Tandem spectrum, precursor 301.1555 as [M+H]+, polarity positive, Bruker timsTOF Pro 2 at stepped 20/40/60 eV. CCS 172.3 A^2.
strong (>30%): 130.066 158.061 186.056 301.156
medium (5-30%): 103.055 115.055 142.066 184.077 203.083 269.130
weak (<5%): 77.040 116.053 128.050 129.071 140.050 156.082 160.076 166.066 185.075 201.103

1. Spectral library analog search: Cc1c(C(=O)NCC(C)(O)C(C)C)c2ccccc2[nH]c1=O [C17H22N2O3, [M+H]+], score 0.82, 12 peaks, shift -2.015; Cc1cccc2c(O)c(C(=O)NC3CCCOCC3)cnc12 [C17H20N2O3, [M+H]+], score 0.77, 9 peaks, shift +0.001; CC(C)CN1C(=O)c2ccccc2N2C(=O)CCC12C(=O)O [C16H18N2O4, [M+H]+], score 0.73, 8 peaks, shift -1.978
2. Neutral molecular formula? C17H20N2O3
3. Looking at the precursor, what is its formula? C17H21N2O3+
4. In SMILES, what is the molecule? COCC1CC(NC(=O)c2c(C)c(=O)[nH]c3ccccc23)C1
5. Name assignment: 3-methyl-2-oxo-N-[(1s,3s)-3-(methoxymethyl)cyclobutyl]-1,2-dihydroquinoline-4-carboxamide
